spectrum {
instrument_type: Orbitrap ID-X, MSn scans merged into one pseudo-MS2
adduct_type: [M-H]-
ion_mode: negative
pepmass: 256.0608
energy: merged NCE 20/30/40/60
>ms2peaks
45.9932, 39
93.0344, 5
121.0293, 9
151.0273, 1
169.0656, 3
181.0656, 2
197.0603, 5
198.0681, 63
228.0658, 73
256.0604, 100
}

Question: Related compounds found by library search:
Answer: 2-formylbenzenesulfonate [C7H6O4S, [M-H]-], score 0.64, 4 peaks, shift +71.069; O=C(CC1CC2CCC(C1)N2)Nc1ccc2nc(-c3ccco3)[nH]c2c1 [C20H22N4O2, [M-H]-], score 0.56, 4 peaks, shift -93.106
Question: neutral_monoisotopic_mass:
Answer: 257.0688
Question: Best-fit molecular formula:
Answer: C14H11NO4
Question: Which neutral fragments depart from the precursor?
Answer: CO (carbon monoxide) to 228.0658
Question: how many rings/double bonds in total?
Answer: 10
Question: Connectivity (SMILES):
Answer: O=Cc1cc(Cc2ccccc2)cc([N+](=O)[O-])c1O
Question: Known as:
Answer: 5-benzyl-2-hydroxy-3-nitrobenzaldehyde
